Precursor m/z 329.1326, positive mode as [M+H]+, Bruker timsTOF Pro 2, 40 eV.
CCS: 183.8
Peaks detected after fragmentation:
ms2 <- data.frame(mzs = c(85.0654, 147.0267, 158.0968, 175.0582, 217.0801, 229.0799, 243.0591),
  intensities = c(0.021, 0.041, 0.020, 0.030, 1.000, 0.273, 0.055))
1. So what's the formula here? C18H20N2O2S
2. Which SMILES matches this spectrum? O=C(Nc1nc(-c2ccc3c(c2)CCC3)cs1)C1CCCOC1
